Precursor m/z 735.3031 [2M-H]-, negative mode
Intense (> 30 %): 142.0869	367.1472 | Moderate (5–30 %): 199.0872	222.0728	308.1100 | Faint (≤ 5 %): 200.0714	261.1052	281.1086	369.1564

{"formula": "C18H22F2N2O4", "precursor_ion": "C36H43F4N4O8-", "smiles": "CC(=O)NC(CC(=O)N(CC(C)C(=O)O)C1CC1)c1c(F)cccc1F", "instrument": "Bruker timsTOF Pro 2", "collision_energy": "20/40/60 eV combined", "ccs": "261.2"}
